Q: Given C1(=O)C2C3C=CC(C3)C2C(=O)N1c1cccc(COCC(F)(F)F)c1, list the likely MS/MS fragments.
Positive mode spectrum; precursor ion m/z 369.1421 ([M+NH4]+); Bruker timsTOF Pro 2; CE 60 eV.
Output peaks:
mass = 77.038; intensity = 6; ann = C6H5+ / mass = 103.054; intensity = 5; ann = C8H7+ / mass = 103.056; intensity = 4 / mass = 113.017; intensity = 3 / mass = 113.021; intensity = 3; ann = C3H4F3O+ / mass = 115.055; intensity = 8 / mass = 130.065; intensity = 59; ann = C9H8N+ / mass = 131.054; intensity = 3 / mass = 140.050; intensity = 8; ann = C10H6N+ / mass = 158.058; intensity = 13 / mass = 158.061; intensity = 19 / mass = 158.067; intensity = 4 / mass = 186.054; intensity = 100; ann = C11H8NO2+ / mass = 186.058; intensity = 15 / mass = 187.053; intensity = 5 / mass = 188.054; intensity = 4
